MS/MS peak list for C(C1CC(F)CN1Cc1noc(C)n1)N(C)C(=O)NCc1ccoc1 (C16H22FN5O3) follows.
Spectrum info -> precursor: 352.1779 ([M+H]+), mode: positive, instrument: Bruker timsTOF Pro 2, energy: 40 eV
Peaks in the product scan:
m/z        intensidad asignación
--------------------------------
80.050     6          C5H6N+
81.034     14         C5H5O+
94.066     13         C6H8N+
102.072    52         C5H9FN+
114.072    60         C6H9FN+
116.087    6          C6H11FN+
127.067    9          C6H8FN2+
129.083    6          C6H10FN2+
136.087    6          C7H10N3+
145.114    13         C7H14FN2+
156.094    73         C7H11FN3+
198.104    100        C9H13FN3O+
CCS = 181.7
